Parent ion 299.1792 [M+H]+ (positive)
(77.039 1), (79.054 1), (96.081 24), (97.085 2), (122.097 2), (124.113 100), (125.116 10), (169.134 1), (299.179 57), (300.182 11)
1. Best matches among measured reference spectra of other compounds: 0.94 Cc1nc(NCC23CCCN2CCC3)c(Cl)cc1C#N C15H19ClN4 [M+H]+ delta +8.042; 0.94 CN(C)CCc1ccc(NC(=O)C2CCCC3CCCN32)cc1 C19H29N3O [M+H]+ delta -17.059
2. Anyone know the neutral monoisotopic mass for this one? 298.1715
3. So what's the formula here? C15H26N2O2S
4. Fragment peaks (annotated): 124.113 C8H14N+, 96.081 C6H10N+
5. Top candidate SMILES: O=C(NC1(CO)CCSCC1)C1CCCC2CCCN21
6. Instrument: Bruker timsTOF Pro 2
7. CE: 20/40/60 eV combined
8. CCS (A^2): 172.4
